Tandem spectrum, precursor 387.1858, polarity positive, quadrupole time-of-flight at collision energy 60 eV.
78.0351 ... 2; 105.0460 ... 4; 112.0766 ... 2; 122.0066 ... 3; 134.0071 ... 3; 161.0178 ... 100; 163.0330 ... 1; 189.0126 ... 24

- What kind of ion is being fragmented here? [M+H]+
- Uncharged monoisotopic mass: 386.1776
- Possible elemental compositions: C20H26N4O2S (+2.3 ppm), C18H28FN2O4P (+3.8 ppm), C14H31FN4O3S2 (-9.4 ppm); 90 CHNOPSFCl formulas within 10 ppm
- Which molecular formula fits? C20H26N4O2S
- What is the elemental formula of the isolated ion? C20H27N4O2S+
- Give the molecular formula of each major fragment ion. 189.0126 C9H5N2OS+, 161.0178 C8H5N2S+, 105.0460 C6H5N2+
- What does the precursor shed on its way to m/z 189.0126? C11H22N2O
- Predicted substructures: amide; pyridine; piperidine; thiazole
- Structure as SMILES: CC(C)C(C)NC(=O)C1CCN(C(=O)c2cnc(-c3ccccn3)s2)CC1
- Name: N-(3-methylbutan-2-yl)-1-[2-(pyridin-2-yl)-1,3-thiazole-5-carbonyl]piperidine-4-carboxamide
